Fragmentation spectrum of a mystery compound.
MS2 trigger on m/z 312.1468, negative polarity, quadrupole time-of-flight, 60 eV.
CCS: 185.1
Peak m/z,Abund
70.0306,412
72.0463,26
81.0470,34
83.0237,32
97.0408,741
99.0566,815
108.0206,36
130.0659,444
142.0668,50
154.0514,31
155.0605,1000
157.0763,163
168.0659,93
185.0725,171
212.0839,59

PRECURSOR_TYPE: [M-H]-. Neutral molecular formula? C16H19N5O2. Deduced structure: Cc1ccc(-n2cc(NC(=O)N3CCNC(=O)C3)cn2)c(C)c1.
